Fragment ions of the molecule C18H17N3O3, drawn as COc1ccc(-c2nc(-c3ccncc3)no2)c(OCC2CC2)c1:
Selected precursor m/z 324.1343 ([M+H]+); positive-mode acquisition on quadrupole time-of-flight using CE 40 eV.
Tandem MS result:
intense at m/z 121.040,269.080.
moderate at m/z 105.045,212.071,226.061,227.074,240.077,270.087.
faint at m/z 120.056,211.075,268.072,324.135.
Collision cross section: 186.5
